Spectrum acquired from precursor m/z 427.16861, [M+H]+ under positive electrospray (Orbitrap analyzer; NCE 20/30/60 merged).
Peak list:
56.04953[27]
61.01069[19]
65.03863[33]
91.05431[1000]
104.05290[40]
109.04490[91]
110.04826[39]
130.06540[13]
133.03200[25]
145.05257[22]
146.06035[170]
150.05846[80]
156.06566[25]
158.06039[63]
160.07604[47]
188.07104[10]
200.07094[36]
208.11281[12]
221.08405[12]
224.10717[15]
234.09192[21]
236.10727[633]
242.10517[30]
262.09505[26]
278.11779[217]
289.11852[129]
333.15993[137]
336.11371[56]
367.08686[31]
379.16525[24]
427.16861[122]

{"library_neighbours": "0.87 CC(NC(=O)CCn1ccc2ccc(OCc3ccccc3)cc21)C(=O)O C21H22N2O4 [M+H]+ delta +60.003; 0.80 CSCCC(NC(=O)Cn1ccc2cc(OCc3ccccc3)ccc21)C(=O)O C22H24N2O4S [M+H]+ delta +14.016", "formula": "C23H26N2O4S", "precursor_ion": "C23H27N2O4S+", "fragments": "333.15993 C21H21N2O2+; 289.11852 C15H17N2O4+; 278.11779 C18H16NO2+; 236.10727 C16H14NO+; 158.06039 C10H8NO+; 150.05846 C5H12NO2S+; 146.06035 C9H8NO+; 91.05431 C7H7+", "rdbe": "12", "class": "Amino acids, peptides, and analogues", "groups": "carboxylic acid, amide, thioether, benzene ring, indole", "smiles": "CSCCC(NC(=O)CCn1ccc2ccc(OCc3ccccc3)cc21)C(=O)O"}
